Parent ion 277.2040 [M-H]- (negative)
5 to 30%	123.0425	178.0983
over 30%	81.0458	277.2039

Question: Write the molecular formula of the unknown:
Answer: C15H26N4O
Question: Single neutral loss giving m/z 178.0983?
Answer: C6H13N
Question: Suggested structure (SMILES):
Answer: Cc1c[nH]nc1C(=O)NCC(C)(C)N1CCCC(C)C1
Question: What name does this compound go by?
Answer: 4-methyl-N-[2-methyl-2-(3-methylpiperidin-1-yl)propyl]-1H-pyrazole-3-carboxamide
Question: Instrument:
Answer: Bruker timsTOF Pro 2
Question: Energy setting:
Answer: 40 eV
Question: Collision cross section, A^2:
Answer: 175.5
